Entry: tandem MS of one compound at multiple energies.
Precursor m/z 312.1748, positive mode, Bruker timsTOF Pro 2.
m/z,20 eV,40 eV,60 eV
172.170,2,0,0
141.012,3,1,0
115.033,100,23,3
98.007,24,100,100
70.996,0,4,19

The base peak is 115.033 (C4H7N2S+) when the collision energy is low and 98.007 (C4H4NS+) when it is high.
Adduct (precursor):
[M+H]+
Annotated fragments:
115.033 C4H7N2S+, 98.007 C4H4NS+
Formula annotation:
C15H25N3O2S
Report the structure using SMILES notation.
CCC(CC)C1CC(NC(=O)NCc2cscn2)CCO1
